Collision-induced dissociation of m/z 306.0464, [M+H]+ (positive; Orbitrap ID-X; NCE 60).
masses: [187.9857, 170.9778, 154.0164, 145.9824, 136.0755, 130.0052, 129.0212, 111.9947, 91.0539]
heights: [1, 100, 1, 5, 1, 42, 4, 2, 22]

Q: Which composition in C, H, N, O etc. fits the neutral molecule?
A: C14H12ClN3OS
Q: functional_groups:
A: amide; aniline nitrogen; benzene ring; pyridine; aryl chloride
Q: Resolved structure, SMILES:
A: O=C(Cc1ccccc1)NC(=S)Nc1ccc(Cl)cn1
